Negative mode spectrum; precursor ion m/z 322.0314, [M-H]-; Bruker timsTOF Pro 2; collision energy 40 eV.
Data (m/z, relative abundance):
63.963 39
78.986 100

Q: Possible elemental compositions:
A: C15H14ClNO3S (+1.2 ppm), C9H10FN3O9 (-4.4 ppm), C13H10F5NOS (-5.1 ppm), C16H9N3O3S (+6.9 ppm), C9H14Cl2F3N3O2 (-8.8 ppm); 86 CHNOPSFCl formulas within 10 ppm
Q: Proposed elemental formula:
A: C15H14ClNO3S
Q: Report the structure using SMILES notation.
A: CS(=O)(=O)Cc1ccccc1NC(=O)c1cccc(Cl)c1
Q: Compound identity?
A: 3-chloro-N-[2-(methanesulfonylmethyl)phenyl]benzamide
